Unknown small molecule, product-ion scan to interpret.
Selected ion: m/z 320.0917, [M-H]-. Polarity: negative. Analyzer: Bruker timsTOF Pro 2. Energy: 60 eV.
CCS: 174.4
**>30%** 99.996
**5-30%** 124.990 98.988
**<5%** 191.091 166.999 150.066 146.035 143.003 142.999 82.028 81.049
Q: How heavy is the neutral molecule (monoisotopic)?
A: 321.0993
Q: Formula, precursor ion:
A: C14H15ClN5O2-
Q: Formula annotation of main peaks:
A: 124.990 C5H2ClN2-, 99.996 C4H3ClN-, 98.988 C4H2ClN-
Q: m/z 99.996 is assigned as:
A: C4H3ClN-
Q: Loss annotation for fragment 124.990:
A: C9H13N3O2
Q: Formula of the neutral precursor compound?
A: C14H16ClN5O2
Q: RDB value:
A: 9
Q: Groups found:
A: amide; lactam; imidazole; aryl chloride
Q: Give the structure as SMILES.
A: Cn1cncc1C1NC(=O)CCC1NC(=O)c1cc(Cl)c[nH]1
Q: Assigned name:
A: 4-chloro-N-[(2R,3R)-2-(1-methyl-1H-imidazol-5-yl)-6-oxopiperidin-3-yl]-1H-pyrrole-2-carboxamide
